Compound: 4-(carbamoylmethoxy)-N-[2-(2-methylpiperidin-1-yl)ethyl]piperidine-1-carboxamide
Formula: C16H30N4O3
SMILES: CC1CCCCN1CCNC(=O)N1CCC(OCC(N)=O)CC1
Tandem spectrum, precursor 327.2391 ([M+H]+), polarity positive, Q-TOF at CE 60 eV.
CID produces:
84.0809: 59 | 87.0555: 14 | 88.0392: 25 | 96.0811: 100 | 99.0557: 13 | 100.1123: 7 | 124.0761: 7 | 126.1289: 19
Collision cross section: 183.7
